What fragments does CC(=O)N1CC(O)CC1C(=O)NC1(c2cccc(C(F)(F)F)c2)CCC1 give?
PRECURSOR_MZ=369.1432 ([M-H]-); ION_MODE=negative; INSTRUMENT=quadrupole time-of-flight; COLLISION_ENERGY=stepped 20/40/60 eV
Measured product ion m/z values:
strong (>30%): 145.028 [C7H4F3-] 299.101 [C14H14F3N2O2-] 341.113 [C16H16F3N2O3-] 369.143 [C18H20F3N2O3-]
medium (5-30%): 186.054 [C9H7F3N-] 281.091 [C14H12F3N2O-] 327.133 [C16H18F3N2O2-]
weak (<5%): 128.072 [C6H10NO2-] 213.041 [C10H6F3NO-] 214.049 [C10H7F3NO-] 288.102
Collision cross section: 181.7
